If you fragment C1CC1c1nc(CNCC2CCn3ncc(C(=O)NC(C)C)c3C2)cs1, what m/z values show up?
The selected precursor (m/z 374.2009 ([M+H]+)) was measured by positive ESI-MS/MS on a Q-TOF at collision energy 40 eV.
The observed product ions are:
(315.128 339) [C16H19N4OS+];
(286.102 111) [C15H16N3OS+];
(269.140 174);
(258.107 277) [C14H16N3S+];
(190.098 89) [C10H12N3O+];
(176.082 97) [C9H10N3O+];
(167.064 170) [C8H11N2S+];
(163.087 81) [C9H11N2O+];
(161.071 139) [C9H9N2O+];
(138.038 1000) [C7H8NS+];
(126.037 113) [C6H8NS+];
(70.995 104)
